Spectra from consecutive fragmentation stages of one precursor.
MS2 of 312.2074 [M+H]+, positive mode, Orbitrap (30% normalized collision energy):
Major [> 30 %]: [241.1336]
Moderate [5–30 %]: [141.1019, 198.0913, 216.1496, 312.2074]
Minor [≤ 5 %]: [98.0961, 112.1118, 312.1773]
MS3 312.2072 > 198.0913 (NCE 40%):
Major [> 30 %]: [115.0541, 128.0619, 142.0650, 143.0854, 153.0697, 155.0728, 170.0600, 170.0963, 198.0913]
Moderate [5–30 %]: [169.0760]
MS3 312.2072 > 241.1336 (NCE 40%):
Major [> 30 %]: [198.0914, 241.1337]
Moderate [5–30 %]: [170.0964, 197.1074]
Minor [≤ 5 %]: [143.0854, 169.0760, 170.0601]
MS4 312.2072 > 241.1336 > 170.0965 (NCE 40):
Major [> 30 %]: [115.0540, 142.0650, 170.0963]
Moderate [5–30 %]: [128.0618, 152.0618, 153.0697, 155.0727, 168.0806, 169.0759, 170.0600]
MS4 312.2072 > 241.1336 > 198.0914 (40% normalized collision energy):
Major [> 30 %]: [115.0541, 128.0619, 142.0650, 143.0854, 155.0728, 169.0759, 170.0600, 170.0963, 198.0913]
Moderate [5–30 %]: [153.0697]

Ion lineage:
C19H26N3O+ -(C6H14N2)-> C13H12NO+
C19H26N3O+ -(C4H9N)-> C15H17N2O+ -(C3H5NO)-> C12H12N+
C19H26N3O+ -(C4H9N)-> C15H17N2O+ -(C2H5N)-> C13H12NO+
Empirical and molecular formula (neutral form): C19H25N3O
Predicted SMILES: CCn1cc(-c2ccccc2)cc1C(=O)NCCN1CCCC1
Which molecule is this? 1-ETHYL-4-PHENYL-N-[2-(PYRROLIDIN-1-YL)ETHYL]-1H-PYRROLE-2-CARBOXAMIDE
